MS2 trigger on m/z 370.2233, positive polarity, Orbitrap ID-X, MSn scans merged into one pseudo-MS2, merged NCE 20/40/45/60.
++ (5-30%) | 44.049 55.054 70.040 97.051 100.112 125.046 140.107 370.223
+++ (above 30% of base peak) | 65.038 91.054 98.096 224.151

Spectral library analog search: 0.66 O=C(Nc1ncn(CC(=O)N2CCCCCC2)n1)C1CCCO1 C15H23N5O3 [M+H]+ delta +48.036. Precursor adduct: [M+H]+. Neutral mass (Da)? 369.2165. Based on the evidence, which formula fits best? C20H27N5O2. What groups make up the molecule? amide, benzene ring. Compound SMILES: CCC(C(=O)Nc1ncn(CC(=O)N2CCCCCC2)n1)c1ccccc1.
